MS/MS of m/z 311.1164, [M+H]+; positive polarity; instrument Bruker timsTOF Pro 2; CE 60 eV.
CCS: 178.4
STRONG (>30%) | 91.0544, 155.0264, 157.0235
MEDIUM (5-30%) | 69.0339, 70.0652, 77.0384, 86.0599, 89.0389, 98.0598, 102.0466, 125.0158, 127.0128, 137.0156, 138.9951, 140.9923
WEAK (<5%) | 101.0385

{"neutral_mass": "310.1084", "candidate_formulas": "C8H19ClN8OS (+0.1 ppm), C11H20FN2O5P (-0.8 ppm), C15H19ClN2O3 (+2.3 ppm), C11H17F3N4OS (+5.2 ppm); 45 CHNOPSFCl formulas within 10 ppm", "formula": "C15H19ClN2O3", "fragments": "155.0264 C8H8ClO+; 125.0158 C7H6Cl+; 98.0598 C5H8NO+; 91.0544 C7H7+; 70.0652 C4H8N+", "rdbe": "7", "groups": "ester; amide; methoxy; secondary amine; benzene ring; pyrrolidine; aryl chloride", "smiles": "O(C)C(=O)CC(NC(=O)C1CCNC1)c1ccc(Cl)cc1"}
